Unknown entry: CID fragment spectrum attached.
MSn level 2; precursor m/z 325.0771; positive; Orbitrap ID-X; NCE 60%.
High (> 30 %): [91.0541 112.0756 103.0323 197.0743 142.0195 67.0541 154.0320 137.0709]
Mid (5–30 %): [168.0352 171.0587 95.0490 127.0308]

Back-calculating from [M+H]+, 325.0771 - 1.0073 yields a neutral mass of 324.0698 Da.
Taking C15H17ClN2O2S from the 47 candidates at 5 ppm (-0.3 ppm error, RDBE 8).
Working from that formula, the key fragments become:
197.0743 C9H13N2OS+, loss of C6H5ClO
171.0587 C7H11N2OS+, loss of C8H7ClO
168.0352 C7H8N2OS+, loss of C8H10ClO
154.0320 C7H8NOS+, loss of C8H10ClNO
142.0195 C5H6N2OS+, loss of C10H12ClO
137.0709 C7H9N2O+, loss of C8H9ClOS
95.0490 C6H7O+, loss of C9H11ClN2OS
91.0541 C7H7+, loss of C8H11ClN2O2S
67.0541 C5H7+, loss of C10H11ClN2O2S
Annotated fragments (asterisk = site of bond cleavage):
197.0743 *CCSc1nc(=O)cc(CCC)[nH]1
171.0587 *Sc1nc(=O)cc(CCC)[nH]1
168.0352 *Sc1nc(=O)cc(CCC)[nH]1
137.0709 *c1nc(=O)cc(CCC)[nH]1
Annotation: CCCc1cc(=O)nc(SCCOc2ccc(Cl)cc2)[nH]1, C15H17ClN2O2S
